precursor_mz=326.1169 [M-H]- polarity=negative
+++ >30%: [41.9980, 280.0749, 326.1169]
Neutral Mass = 327.1253
Formula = C14H21N3O4S
Groups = sulfonamide; carbamate; pyridine
Smiles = CCOC(=O)NS(=O)(=O)c1cnccc1NC1CCCCC1
Instrument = Orbitrap ID-X
Collision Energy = 30% (normalized)
